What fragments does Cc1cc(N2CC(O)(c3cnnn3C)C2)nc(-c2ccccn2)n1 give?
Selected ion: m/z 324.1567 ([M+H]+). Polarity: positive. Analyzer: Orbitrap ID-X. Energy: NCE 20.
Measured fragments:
strong (>30%): 237.113 265.108 324.156
medium (5-30%): 187.098 199.098 210.102 241.108
weak (<5%): 213.113
